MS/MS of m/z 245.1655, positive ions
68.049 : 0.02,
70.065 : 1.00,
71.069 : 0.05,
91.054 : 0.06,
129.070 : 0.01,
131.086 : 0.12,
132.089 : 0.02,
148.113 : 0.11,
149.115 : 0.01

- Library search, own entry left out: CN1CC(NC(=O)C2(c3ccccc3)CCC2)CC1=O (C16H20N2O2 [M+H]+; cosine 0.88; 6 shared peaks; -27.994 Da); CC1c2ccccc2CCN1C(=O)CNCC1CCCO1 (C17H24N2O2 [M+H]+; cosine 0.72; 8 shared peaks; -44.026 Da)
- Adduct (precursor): [M+H]+
- What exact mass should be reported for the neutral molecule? 244.1576
- Write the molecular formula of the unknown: C15H20N2O
- Assign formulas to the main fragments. 148.113 C10H14N+, 131.086 C10H11+, 91.054 C7H7+, 70.065 C4H8N+
- Assigned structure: O=C(C1CCCN1)N1CCC(c2ccccc2)C1
- Assigned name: 3-phenyl-1-[(2S)-pyrrolidine-2-carbonyl]pyrrolidine
- Which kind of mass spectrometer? Bruker timsTOF Pro 2
- Collision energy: 40 eV
- CCS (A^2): 161.4
